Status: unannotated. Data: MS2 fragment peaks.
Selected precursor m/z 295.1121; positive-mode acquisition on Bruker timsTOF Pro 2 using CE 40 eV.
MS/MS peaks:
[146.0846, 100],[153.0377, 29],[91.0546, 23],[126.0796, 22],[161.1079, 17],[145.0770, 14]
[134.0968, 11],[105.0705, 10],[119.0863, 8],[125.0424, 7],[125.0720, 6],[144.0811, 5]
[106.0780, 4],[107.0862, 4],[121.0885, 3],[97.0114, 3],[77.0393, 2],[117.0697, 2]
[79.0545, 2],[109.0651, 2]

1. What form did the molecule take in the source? [M+H]+
2. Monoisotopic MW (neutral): 294.1038
3. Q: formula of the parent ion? C14H19N2O3S+
4. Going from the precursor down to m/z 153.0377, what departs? C6H10N2O2
5. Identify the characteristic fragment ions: 77.0393 = phenyl
6. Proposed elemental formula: C14H18N2O3S
7. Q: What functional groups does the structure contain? benzene ring
8. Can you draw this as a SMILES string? CCCc1nc(CS(=O)(=O)c2ccc(C)c(C)c2)no1
